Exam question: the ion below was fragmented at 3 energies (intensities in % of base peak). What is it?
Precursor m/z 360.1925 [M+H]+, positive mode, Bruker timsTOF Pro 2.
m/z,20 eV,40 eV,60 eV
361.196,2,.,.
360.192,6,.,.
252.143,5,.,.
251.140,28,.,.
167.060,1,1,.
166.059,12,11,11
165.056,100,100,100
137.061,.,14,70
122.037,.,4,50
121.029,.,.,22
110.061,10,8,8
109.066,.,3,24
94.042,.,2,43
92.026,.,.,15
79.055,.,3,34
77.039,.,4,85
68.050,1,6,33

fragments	251.140 C13H19N2O3+, 165.056 C9H9O3+, 137.061 C8H9O2+, 121.029 C7H5O2+, 110.061 C6H8NO+, 109.066 C7H9O+, 79.055 C6H7+, 77.039 C6H5+
formula	C19H25N3O4
smiles	COc1ccc(C(=O)N2CCN(Cc3c(C)noc3C)CC2)cc1OC
